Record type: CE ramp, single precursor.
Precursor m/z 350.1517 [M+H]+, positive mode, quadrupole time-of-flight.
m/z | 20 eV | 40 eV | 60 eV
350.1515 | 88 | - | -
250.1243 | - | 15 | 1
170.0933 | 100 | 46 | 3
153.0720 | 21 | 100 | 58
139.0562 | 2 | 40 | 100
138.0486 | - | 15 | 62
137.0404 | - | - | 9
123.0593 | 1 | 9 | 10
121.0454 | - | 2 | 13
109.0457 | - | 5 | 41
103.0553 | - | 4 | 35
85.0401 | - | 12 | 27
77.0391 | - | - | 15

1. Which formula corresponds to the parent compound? C17H20FN3O4
2. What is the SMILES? COc1cccc(CCC(=O)NC2COCC2Oc2cn[nH]c2)c1F
